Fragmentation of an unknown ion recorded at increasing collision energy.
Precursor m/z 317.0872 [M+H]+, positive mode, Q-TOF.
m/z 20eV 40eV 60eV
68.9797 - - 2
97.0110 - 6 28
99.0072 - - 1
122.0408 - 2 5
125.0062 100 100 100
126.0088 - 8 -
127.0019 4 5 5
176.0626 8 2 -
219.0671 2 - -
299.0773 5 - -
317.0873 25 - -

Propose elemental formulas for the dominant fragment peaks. 125.0062 C6H5OS+, 97.0110 C5H5S+. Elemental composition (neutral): C15H13FN4OS. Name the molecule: N-{[3-(4-fluorophenyl)-1H-1,2,4-triazol-5-yl]methyl}-3-methylthiophene-2-carboxamide. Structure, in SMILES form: Cc1ccsc1C(=O)NCc1nc(-c2ccc(F)cc2)n[nH]1.
